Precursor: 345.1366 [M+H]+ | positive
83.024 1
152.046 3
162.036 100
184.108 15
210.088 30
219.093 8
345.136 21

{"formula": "C17H17FN4O3", "smiles": "c1ccc(F)c2cc(C(=O)N3CC(C)OC(c4nc(C)no4)C3)[nH]c12", "name": "4-fluoro-2-[(2R,6R)-2-methyl-6-(3-methyl-1,2,4-oxadiazol-5-yl)morpholine-4-carbonyl]-1H-indole", "instrument": "Bruker timsTOF Pro 2", "collision_energy": "20 eV", "ccs": "180.1"}
